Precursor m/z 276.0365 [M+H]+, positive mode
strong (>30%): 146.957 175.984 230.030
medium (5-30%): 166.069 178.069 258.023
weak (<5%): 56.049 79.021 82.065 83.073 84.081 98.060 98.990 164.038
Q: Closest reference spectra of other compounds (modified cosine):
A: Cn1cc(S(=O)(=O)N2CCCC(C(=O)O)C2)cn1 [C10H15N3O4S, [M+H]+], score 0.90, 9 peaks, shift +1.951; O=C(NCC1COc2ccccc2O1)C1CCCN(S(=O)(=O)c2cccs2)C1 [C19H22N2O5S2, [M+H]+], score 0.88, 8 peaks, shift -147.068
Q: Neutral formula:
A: C10H13NO4S2
Q: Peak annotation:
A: 230.030 C9H12NO2S2+, 175.984 C5H6NO2S2+, 146.957 C4H3O2S2+, 83.073 C5H9N+
Q: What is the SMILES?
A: O=C(O)C1CCCN(S(=O)(=O)c2cccs2)C1
Q: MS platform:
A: Orbitrap ID-X
Q: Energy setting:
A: NCE 30
